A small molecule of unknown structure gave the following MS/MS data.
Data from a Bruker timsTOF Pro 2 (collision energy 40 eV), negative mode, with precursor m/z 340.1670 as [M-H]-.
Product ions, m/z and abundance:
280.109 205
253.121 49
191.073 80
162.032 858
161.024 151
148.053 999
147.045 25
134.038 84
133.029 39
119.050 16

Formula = C19H23N3O3
Smiles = CCOc1ccc2c(c1)CC(C(=O)Nc1cn(C)nc1C1CC1)CO2
